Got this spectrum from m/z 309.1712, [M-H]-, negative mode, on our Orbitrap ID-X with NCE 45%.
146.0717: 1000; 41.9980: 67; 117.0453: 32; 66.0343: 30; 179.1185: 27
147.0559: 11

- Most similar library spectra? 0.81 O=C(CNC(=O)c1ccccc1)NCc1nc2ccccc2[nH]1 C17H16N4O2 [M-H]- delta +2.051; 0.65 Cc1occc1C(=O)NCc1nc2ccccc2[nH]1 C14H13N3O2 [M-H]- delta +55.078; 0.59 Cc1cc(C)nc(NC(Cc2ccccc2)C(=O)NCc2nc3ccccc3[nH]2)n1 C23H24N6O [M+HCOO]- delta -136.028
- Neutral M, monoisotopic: 310.1794
- Chemical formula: C18H22N4O
- Marker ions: 41.9980 = cyanate
- What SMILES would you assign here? C(=O)(NCc1nc2ccccc2[nH]1)C(CC(C)C)n1cccc1
- Structure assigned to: N-(1H-benzimidazol-2-ylmethyl)-4-methyl-2-(1H-pyrrol-1-yl)pentanamide
